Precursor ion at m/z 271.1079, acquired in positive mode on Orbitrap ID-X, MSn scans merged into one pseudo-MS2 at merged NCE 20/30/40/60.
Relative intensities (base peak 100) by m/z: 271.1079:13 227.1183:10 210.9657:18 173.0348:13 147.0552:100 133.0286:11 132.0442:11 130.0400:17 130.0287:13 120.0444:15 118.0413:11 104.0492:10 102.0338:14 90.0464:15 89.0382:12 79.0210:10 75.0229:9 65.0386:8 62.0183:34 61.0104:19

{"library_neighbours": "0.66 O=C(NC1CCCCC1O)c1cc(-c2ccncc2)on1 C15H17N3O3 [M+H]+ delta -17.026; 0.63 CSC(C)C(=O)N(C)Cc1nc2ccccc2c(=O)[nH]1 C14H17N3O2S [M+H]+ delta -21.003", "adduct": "[M+H-2H2O]+", "candidate_formulas": "C15H18N2O5 (+0.6 ppm), C13H20F2N2O2S (+1.3 ppm), C10H18F4N2O4 (+4.8 ppm); 22 CHNOPSFCl formulas within 5 ppm", "formula": "C15H18N2O5", "fragments": "173.0348 C9H5N2O2+; 147.0552 C8H7N2O+; 132.0442 C8H6NO+; 130.0287 C8H4NO+; 120.0444 C7H6NO+; 102.0338 C7H4N+; 90.0464 C7H6+; 89.0382 C7H5+", "groups": "carboxylic acid, amide, benzene ring", "smiles": "O=C(O)CCCCCC(=O)NN=Cc1ccccc1C(=O)O", "name": "IDE1"}
